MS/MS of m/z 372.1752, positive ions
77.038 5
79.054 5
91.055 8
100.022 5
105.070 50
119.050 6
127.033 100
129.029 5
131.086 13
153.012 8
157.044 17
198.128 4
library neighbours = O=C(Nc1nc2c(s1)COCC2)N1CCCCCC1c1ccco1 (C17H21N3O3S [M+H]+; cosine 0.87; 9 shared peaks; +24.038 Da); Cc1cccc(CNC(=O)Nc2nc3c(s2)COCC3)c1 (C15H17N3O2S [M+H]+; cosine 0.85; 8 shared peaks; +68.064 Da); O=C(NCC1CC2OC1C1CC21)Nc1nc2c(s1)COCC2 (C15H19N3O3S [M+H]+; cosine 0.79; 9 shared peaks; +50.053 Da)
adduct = [M+H]+
neutral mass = 371.1667
formula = C20H25N3O2S
diagnostic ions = 91.055 = benzyl/tropylium; 77.038 = phenyl
groups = urea, benzene ring, thiazole
smiles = Cc1cccc(C2CCCCCN2C(=O)Nc2nc3c(s2)COCC3)c1
instrument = Bruker timsTOF Pro 2
collision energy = 60 eV
ccs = 192.4
